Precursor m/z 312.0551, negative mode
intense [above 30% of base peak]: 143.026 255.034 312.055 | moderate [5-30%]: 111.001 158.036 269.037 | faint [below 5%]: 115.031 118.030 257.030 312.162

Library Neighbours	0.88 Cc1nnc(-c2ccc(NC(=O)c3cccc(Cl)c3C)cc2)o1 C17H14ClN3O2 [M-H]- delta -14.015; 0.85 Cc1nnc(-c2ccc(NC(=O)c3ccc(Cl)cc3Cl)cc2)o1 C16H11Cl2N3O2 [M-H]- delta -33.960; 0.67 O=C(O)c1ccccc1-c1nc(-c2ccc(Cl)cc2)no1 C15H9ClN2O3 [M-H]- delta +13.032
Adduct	[M-H]-
Candidate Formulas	C16H12ClN3O2 (+1.8 ppm), C10H16FNO7S (-2.5 ppm), C12H10F3N5S (+4.7 ppm), C17H15NOS2 (+9.2 ppm), C11H10ClF2N7 (-9.7 ppm); 65 CHNOPSFCl formulas within 10 ppm
Formula	C16H12ClN3O2
Fragments	158.036 C8H4N3O-, 143.026 C8H3N2O-, 111.001 C6H4Cl-
Smiles	Cc1nnc(-c2ccc(NC(=O)c3ccc(Cl)cc3)cc2)o1
Instrument	Bruker timsTOF Pro 2
Collision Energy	20/40/60 eV combined
Ccs	176.1
